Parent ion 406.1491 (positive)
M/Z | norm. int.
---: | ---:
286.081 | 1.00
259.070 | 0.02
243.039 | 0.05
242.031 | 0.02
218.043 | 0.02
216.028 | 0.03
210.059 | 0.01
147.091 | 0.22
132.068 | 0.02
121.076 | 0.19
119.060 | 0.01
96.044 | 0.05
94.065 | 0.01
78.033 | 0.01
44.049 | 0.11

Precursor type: [M+H]+
Formulas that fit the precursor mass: C22H20FN5S (-1.3 ppm), C24H21ClFN3 (+2.5 ppm), C13H29ClFN5O2S2 (-4.2 ppm); 69 CHNOPSFCl formulas within 5 ppm
Neutral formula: C22H20FN5S
Peak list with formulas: 286.081 C15H13FN3S+, 147.091 C9H11N2+, 121.076 C7H9N2+
Give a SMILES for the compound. Cc1sc2ncnc(N3CCN(c4ccccn4)CC3)c2c1-c1ccc(F)cc1
Instrument: Orbitrap ID-X
Energy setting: NCE 60%
